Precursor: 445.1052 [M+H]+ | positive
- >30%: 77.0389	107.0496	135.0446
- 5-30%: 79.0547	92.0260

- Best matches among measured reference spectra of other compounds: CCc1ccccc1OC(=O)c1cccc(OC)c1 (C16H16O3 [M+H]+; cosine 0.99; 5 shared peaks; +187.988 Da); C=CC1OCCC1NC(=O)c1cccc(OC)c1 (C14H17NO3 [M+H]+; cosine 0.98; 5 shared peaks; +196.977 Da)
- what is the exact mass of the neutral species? 444.0967
- Which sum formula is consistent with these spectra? C19H19F3N2O5S
- Which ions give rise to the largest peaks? 107.0496 C7H7O+; 92.0260 C6H4O+; 77.0389 C6H5+
- Identify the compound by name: 1-(3-methoxybenzoyl)-4-[4-(trifluoromethoxy)benzenesulfonyl]piperazine
- Which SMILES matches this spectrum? c1(OC)cccc(C(=O)N2CCN(S(=O)(=O)c3ccc(OC(F)(F)F)cc3)CC2)c1
- Instrument: Bruker timsTOF Pro 2
- Energy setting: 60 eV
- CCS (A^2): 202.3
